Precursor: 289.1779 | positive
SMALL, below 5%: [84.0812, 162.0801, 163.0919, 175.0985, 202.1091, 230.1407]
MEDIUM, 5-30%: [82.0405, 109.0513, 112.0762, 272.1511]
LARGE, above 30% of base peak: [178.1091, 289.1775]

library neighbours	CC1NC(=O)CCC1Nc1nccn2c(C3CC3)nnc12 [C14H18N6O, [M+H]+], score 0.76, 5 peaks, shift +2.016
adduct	[M+H]+
neutral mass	288.1699
formula	C14H20N6O
fragments	272.1511 C14H18N5O+; 230.1407 C12H16N5+; 178.1091 C8H12N5+; 112.0762 C6H10NO+; 84.0812 C5H10N+
neutral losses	H3N (ammonia) to 272.1511
rdbe	8
smiles	CC(C)c1nnc2c(NC3CCC(=O)NC3C)nccn12
instrument	Bruker timsTOF Pro 2
collision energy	stepped 20/40/60 eV
ccs	176.1
